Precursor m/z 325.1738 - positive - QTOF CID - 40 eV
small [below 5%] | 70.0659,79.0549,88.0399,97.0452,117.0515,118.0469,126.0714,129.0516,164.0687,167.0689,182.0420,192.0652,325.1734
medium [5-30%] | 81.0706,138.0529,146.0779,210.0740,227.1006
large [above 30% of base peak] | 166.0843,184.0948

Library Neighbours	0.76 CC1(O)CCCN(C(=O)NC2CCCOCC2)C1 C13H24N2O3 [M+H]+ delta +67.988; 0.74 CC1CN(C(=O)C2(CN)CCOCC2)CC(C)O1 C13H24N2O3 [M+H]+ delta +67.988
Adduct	[M+H]+
Neutral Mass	324.1661
Candidate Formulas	C14H23F3N2O3 (+1.4 ppm), C17H22F2N2O2 (+4.9 ppm), C13H29N2O3PS (+8.9 ppm); 34 CHNOPSFCl formulas within 10 ppm
Formula	C14H23F3N2O3
Rdbe	3
Smiles	CCC1OCCC1NC(=O)N1CCC(C(F)(F)F)C(CO)C1
